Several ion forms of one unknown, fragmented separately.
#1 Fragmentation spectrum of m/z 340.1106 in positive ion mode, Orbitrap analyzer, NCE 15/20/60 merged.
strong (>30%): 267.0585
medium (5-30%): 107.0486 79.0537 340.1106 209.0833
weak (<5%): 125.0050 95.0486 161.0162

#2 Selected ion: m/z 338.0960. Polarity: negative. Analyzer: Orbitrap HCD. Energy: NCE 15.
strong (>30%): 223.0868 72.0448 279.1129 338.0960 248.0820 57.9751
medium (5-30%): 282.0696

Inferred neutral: 339.1033 from 340.1106 as [M+H]+, 339.1033 from 338.0960 as [M-H]-
1. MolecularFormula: C18H17N3O2S
2. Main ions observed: from the [M-H]- precursor, 282.0696 C15H12N3OS-, 223.0868 C14H11N2O-, 72.0448 C3H6NO-, 57.9751 CNS-
3. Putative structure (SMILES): CCC(=O)NC(=S)Nc1ccc(-c2nc3cc(C)ccc3o2)cc1
